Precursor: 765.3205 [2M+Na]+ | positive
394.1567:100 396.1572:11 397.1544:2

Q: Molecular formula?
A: C20H25N3O2S
Q: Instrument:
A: Bruker timsTOF Pro 2
Q: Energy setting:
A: 60 eV
Q: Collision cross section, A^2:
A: 272.8
